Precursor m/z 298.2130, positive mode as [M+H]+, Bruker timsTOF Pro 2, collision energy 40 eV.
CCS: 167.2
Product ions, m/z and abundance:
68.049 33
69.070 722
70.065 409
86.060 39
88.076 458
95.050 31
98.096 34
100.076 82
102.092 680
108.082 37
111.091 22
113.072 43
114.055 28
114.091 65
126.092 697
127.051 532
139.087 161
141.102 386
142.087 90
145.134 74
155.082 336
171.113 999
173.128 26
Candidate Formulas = C15H27N3O3 (+1.6 ppm), C12H28FN3O4 (-2.2 ppm), C13H24FN7 (-6.7 ppm), C15H27F4N (-7.5 ppm), C15H30ClF2N (+7.5 ppm); 11 CHNOPSFCl formulas within 10 ppm
Formula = C15H27N3O3
Precursor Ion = C15H28N3O3+
Fragments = 171.113 C8H15N2O2+; 127.051 C5H7N2O2+; 126.092 C7H12NO+; 102.092 C5H12NO+; 69.070 C5H9+
Groups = lactam, methoxy, urea
Smiles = COCCN1CCCN(C(=O)N(C)C2CCCC2)CC1=O
